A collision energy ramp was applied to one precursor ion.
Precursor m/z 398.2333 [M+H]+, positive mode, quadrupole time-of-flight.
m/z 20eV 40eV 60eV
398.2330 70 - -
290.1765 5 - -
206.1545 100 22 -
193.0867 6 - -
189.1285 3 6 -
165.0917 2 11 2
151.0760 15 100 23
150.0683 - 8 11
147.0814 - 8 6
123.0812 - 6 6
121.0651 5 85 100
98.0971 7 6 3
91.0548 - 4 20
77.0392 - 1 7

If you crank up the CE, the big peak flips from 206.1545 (C13H20NO+) to 121.0651 (C8H9O+).
1. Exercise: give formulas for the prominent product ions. 206.1545 C13H20NO+, 165.0917 C10H13O2+, 151.0760 C9H11O2+, 150.0683 C9H10O2+, 121.0651 C8H9O+, 91.0548 C7H7+
2. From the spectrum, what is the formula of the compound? C24H31NO4
3. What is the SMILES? COc1ccc(C2CCCCCN2C(=O)CCc2cc(OC)ccc2OC)cc1
4. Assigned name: 3-(2,5-dimethoxyphenyl)-1-[2-(4-methoxyphenyl)azepan-1-yl]propan-1-one
